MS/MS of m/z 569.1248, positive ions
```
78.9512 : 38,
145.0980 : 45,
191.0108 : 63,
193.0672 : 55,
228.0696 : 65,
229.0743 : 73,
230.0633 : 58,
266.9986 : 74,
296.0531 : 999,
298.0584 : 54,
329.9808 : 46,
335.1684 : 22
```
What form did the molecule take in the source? [2M+Na]+. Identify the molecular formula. C11H15NO5S. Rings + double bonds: 5. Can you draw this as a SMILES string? O=S(=O)(c1ccoc1)N1CC(C)CC(C(=O)O)C1. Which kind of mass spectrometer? Bruker timsTOF Pro 2. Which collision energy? 60 eV. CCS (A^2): 210.4.
